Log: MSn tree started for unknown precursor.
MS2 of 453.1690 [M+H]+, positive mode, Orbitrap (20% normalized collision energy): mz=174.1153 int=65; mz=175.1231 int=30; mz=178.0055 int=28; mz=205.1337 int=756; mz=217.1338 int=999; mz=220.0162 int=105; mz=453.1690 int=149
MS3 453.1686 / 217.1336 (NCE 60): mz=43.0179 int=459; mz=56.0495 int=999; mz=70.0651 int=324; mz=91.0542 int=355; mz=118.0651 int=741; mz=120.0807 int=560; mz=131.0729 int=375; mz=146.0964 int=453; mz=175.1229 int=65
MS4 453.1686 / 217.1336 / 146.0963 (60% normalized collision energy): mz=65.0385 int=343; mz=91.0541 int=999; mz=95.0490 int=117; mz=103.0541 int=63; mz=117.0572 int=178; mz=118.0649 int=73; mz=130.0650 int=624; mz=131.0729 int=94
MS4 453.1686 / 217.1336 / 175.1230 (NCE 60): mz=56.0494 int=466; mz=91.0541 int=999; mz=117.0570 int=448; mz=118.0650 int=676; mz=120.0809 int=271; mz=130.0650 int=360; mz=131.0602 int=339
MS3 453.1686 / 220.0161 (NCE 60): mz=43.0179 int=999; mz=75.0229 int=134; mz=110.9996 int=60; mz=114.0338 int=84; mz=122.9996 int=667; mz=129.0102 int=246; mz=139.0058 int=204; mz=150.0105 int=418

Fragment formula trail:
C24H26ClN4O3+, minus C11H9ClN2O2 gives C13H17N2O+, minus C3H5NO gives C10H12N+
C24H26ClN4O3+, minus C11H9ClN2O2 gives C13H17N2O+, minus C2H2O gives C11H15N2+
C24H26ClN4O3+, minus C13H19N3O gives C11H7ClNO2+
FORMULA	C24H25ClN4O3
SMILES	CC(=O)N1CCN(c2ccccc2CNC(=O)c2c(-c3ccccc3Cl)noc2C)CC1
